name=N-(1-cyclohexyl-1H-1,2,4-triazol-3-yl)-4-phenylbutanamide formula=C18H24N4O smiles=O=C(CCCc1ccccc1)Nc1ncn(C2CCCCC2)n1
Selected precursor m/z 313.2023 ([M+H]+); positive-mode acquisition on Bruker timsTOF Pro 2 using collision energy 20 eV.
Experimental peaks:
above 30% of base peak | 231.1249 [C12H15N4O+], 313.2033 [C18H25N4O+]
5-30% | 85.0513 [C2H5N4+]
below 5% | 127.0758, 185.0937, 213.1142 [C12H13N4+]
